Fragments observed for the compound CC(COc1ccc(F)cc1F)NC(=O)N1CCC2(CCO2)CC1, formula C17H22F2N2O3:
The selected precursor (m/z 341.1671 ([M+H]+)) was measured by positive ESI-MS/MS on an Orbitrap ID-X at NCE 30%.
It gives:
93.0696 <100>, 154.0862 <83>, 136.0755 <51>, 124.0755 <37>
91.0539 <24>, 82.0648 <24>, 128.1068 <23>, 126.0547 <20>
